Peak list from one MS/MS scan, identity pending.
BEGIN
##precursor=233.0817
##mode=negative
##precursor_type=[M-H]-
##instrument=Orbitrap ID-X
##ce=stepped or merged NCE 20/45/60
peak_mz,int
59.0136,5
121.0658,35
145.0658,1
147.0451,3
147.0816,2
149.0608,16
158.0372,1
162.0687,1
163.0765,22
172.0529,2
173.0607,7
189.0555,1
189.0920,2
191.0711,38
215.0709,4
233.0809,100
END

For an [M-H]- ion, the uncharged species has mass 233.0817 + 1.0073 = 234.0890 Da.
Only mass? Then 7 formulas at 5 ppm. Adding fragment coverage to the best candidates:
C11H16F2OS -0.1 ppm, 57%
C13H14O4 -1.0 ppm, 100%
C8H15ClN4O2 +2.7 ppm, 99%
C7H15N4O3P +3.4 ppm, 99%
Final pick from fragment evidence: C13H14O4, at -1.0 ppm, RDBE 7.
Key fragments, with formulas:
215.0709 C13H11O3-, loss of water (H2O)
191.0711 C11H11O3-, loss of C2H2O
173.0607 C11H9O2-, loss of C2H4O2
163.0765 C10H11O2-, loss of C3H2O2
149.0608 C9H9O2-, loss of C4H4O2
147.0451 C9H7O2-, loss of C4H6O2
121.0658 C8H9O-, loss of C5H4O3
Rough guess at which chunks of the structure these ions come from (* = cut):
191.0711 *c1c(O)cc2c(c1C)C(=O)CC(O)C2
163.0765 *Cc1cc(O)c(C(C)=O)c(C)c1*
149.0608 *c1cc(O)c(C(C)=O)c(C)c1*
147.0451 *c1cc(O)c(C(C)=O)c(C)c1*
Pretty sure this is GTRI-02, C13H14O4, SMILES CC(=O)c1c(O)cc2c(c1C)C(=O)CC(O)C2.
Natural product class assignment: Polyketides > Naphthalenes
Which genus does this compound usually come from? Streptomyces
